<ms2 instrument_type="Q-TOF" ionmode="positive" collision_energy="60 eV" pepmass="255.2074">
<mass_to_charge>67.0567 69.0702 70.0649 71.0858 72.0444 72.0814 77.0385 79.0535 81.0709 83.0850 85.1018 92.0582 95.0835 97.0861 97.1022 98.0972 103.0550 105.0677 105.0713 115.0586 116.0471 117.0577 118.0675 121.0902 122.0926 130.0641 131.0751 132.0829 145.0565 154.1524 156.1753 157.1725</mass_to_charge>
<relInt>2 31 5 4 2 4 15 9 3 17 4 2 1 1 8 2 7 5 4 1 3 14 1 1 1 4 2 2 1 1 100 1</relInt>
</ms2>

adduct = [M+H]+
formula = C14H26N2O2
name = N-[2-(4,4-diethylazepan-1-yl)-2-oxoethyl]acetamide
smiles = CCC1(CC)CCCN(C(=O)CNC(C)=O)CC1
